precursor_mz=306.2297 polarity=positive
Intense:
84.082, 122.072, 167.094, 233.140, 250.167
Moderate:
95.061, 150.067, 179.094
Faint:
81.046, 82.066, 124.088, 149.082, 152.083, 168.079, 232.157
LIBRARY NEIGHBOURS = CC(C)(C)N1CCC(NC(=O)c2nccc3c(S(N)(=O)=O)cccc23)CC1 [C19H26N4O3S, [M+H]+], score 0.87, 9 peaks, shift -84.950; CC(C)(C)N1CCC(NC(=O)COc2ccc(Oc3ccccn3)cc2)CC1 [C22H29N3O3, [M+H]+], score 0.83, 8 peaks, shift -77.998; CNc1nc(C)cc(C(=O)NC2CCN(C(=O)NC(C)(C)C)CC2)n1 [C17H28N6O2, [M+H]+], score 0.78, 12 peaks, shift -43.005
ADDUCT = [M+H]+
FORMULA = C16H27N5O
FRAGMENTS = 250.167 C12H20N5O+, 233.140 C12H17N4O+, 179.094 C8H11N4O+, 167.094 C7H11N4O+, 150.067 C7H8N3O+, 122.072 C6H8N3+, 95.061 C5H7N2+, 84.082 C5H10N+
DIAGNOSTIC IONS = 84.082 = tetrahydropyridinium (piperidine type)
GROUPS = amide, tertiary amine, piperidine, pyrimidine
SMILES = CNc1nc(C)cc(C(=O)NC2CCN(C(C)(C)C)CC2)n1
INSTRUMENT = Bruker timsTOF Pro 2
COLLISION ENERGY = 40 eV
CCS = 180.0
